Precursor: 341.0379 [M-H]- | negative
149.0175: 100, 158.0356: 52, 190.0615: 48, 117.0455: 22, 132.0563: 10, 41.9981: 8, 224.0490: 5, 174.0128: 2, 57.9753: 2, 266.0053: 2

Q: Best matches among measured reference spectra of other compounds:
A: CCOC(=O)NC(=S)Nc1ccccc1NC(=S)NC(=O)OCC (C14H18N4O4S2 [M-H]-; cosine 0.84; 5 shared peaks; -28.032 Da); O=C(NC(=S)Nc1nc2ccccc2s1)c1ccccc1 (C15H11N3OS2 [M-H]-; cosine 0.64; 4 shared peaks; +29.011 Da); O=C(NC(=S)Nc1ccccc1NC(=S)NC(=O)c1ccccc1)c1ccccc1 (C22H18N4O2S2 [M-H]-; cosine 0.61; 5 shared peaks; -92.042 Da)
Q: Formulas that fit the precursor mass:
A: C10H18Cl2F2O6 (+1.0 ppm), C12H14N4O4S2 (-1.4 ppm), C13H20Cl2O4S (-2.2 ppm); 66 CHNOPSFCl formulas within 5 ppm
Q: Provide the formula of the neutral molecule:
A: C12H14N4O4S2
Q: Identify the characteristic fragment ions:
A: 41.9981 = cyanate
Q: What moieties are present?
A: methoxy; aniline nitrogen; carbamate; thiol; benzene ring
Q: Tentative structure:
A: COC(=O)N=C(S)Nc1ccccc1NC(S)=NC(=O)OC
Q: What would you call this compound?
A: dimethyl 4,4-o-phenylene-bis (3-thiophanate)
Q: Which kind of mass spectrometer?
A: Orbitrap ID-X
Q: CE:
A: NCE 15/20/60 merged
